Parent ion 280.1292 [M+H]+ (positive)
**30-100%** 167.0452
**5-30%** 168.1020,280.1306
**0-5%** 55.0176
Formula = C13H17N3O4
Fragments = 168.1020 C9H14NO2+; 167.0452 C7H7N2O3+
Smiles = C(CC(=O)N1CCC2CC2(O)C1)n1[nH]c(=O)ccc1=O
Instrument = Orbitrap ID-X
Collision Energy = NCE 20%
